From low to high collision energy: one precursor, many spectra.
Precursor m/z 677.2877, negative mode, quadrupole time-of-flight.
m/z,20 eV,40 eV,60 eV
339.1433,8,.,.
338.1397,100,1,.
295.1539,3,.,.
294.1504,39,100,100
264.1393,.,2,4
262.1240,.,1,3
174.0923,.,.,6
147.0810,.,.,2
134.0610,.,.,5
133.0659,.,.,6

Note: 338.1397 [C20H20NO4-] is the top peak at low CE, replaced by 294.1504 [C19H20NO2-] once the energy is high.
{"adduct": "[2M-H]-", "fragments": "338.1397 C20H20NO4-, 294.1504 C19H20NO2-", "formula": "C20H21NO4", "smiles": "COc1ccc2c(c1)N(C(=O)c1cccc(CC(=O)O)c1)CCCC2", "name": "2-[3-(8-methoxy-2,3,4,5-tetrahydro-1H-1-benzazepine-1-carbonyl)phenyl]acetic acid"}
